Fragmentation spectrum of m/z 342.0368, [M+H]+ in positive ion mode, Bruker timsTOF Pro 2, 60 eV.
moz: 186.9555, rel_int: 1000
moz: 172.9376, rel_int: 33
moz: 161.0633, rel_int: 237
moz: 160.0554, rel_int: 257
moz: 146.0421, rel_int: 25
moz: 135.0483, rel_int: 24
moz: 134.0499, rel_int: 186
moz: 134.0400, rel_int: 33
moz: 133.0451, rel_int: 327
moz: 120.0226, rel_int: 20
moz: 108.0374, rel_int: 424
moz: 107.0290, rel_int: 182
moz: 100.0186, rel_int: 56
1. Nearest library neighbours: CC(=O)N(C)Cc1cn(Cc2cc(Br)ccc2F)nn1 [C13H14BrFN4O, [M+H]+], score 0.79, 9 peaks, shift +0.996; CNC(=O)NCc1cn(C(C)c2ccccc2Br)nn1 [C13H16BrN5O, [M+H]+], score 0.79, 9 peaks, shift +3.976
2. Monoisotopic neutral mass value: 341.0288
3. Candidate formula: C12H13BrFN5O
4. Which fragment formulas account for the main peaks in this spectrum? 186.9555 C7H5BrF+; 108.0374 C7H5F+; 107.0290 C7H4F+
5. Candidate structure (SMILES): CNC(=O)NCc1cn(Cc2ccc(F)cc2Br)nn1
6. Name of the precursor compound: 1-({1-[(2-bromo-4-fluorophenyl)methyl]-1H-1,2,3-triazol-4-yl}methyl)-3-methylurea
